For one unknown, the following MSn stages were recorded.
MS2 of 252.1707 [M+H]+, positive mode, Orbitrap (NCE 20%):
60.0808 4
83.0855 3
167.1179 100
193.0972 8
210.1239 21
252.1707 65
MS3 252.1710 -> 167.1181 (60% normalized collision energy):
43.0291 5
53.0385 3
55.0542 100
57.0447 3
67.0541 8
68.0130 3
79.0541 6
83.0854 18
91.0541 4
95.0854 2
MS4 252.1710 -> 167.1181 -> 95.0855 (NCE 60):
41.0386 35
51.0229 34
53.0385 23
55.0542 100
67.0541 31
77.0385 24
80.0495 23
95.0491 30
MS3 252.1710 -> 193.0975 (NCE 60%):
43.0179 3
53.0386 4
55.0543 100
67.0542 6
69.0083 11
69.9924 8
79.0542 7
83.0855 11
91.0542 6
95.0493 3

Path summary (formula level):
C13H22N3O2+ -(C4H7NO)-> C9H15N2O+
C13H22N3O2+ -(C3H9N)-> C10H13N2O2+
Q: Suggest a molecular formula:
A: C13H21N3O2
Q: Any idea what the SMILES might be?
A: CC(C)NC(=O)Nc1cc(C2(C)CCCC2)on1
